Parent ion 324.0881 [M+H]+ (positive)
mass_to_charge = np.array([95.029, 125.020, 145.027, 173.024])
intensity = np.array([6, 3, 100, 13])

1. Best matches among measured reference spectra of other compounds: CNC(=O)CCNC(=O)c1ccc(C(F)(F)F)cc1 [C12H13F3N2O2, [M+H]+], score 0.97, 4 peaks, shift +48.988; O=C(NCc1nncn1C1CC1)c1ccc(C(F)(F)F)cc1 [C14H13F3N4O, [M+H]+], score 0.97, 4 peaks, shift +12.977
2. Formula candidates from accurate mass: C13H16F3NO3S (+1.6 ppm), C10H17F4NO4S (-1.9 ppm), C9H15F2N7S2 (+3.0 ppm), C9H16F3NO8 (-6.1 ppm); 67 CHNOPSFCl formulas within 10 ppm
3. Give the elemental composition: C13H16F3NO3S
4. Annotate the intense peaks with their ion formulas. 145.027 C7H4F3+
5. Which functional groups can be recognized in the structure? amide, sulfone, benzene ring, trifluoromethyl
6. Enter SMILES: c1(C(=O)NC(C)CS(=O)(=O)CC)ccc(C(F)(F)F)cc1
7. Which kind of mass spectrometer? Bruker timsTOF Pro 2
8. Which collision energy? 60 eV
9. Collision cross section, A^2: 168.7
